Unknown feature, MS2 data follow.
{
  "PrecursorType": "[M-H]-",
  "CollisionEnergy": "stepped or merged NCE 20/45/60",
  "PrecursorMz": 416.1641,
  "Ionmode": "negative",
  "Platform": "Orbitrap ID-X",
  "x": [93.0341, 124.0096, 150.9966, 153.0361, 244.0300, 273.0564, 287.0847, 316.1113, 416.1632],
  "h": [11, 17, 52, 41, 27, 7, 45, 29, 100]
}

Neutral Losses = C5H8O2 (C5H8O2 (Boc group as isobutene + CO2)) to 316.1113
Formula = C21H27N3O4S
Smiles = CC(C)Oc1ccc(C(=O)Nc2nc3c(s2)CN(C(=O)OC(C)(C)C)CC3)cc1
Name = autogramin-2
